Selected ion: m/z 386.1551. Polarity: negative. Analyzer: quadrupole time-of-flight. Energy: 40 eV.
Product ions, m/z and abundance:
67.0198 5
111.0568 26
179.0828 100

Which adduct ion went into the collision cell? [M+HCOO]-. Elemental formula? C16H21F2N3O3. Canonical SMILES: O=C(NC1CCC(F)(F)CC1)N1CCN(C(=O)c2ccco2)CC1.
